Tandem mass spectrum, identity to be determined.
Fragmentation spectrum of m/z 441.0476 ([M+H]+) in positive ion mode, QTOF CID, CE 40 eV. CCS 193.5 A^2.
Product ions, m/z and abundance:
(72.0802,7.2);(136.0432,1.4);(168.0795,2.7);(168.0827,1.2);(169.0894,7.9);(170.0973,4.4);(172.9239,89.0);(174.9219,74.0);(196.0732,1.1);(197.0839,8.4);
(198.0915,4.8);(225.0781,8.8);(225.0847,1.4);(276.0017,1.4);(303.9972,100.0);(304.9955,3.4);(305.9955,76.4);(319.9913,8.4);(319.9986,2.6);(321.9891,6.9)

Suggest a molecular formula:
C18H21BrN2O4S
Functional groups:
amide; sulfonamide; benzene ring; furan; aryl bromide
What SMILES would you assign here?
CCN(CC)S(=O)(=O)c1ccc2c(c1)CCCN2C(=O)c1ccc(Br)o1
